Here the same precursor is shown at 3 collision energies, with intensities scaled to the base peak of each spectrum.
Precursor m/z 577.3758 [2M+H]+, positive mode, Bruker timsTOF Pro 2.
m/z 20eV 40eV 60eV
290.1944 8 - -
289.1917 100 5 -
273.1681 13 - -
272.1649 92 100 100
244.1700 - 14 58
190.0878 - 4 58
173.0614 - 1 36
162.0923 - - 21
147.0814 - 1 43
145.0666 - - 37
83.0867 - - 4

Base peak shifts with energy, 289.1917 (C17H25N2O2+) first, then 272.1649 (C17H22NO2+) at the top of the ramp.
Annotate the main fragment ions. 289.1917 C17H25N2O2+; 272.1649 C17H22NO2+; 190.0878 C11H12NO2+; 173.0614 C11H9O2+; 162.0923 C10H12NO+; 147.0814 C10H11O+; 145.0666 C10H9O+. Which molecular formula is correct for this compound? C17H24N2O2. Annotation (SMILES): COc1cccc2c1CCC2(N)C(=O)NC1CC(C)(C)C1. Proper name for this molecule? 1-amino-N-(3,3-dimethylcyclobutyl)-4-methoxy-2,3-dihydro-1H-indene-1-carboxamide.
